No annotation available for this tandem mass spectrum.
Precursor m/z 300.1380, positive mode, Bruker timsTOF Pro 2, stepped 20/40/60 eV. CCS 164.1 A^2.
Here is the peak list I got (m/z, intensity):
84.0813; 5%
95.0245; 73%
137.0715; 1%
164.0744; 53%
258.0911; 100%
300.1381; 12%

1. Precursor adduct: [M+H]+
2. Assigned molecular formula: C13H21N3O3S
3. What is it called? 5-[3-(methanesulfonylmethyl)pyrrolidine-1-carbonyl]-1-(propan-2-yl)-1H-pyrazole
4. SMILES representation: CC(C)n1nccc1C(=O)N1CCC(CS(C)(=O)=O)C1
